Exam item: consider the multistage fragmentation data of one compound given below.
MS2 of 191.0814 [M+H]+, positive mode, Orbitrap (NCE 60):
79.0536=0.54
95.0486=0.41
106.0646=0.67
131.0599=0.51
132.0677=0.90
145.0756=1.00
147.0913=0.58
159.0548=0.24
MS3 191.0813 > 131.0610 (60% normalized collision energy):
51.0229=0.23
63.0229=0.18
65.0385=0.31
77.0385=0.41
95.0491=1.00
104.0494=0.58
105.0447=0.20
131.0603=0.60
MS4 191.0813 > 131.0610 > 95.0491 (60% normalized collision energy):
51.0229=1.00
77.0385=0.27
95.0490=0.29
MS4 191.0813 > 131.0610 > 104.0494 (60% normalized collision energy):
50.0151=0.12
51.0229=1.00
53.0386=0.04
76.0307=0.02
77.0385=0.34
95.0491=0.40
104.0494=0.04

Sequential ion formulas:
C10H11N2O2+ -(C2H4O2)-> C8H7N2+ -(CHN)-> C7H6N+
Formula: C10H10N2O2
Smiles: Cc1nc2ccc(C(=O)O)cc2n1C
